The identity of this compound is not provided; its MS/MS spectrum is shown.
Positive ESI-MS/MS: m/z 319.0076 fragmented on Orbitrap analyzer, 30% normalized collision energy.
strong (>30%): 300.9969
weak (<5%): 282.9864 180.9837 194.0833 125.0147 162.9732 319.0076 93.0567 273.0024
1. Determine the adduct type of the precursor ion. [M+H]+
2. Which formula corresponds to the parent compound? C14H11BrN2O2
3. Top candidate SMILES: c1cccnc1CC1(O)C(=O)Nc2ccc(Br)cc21
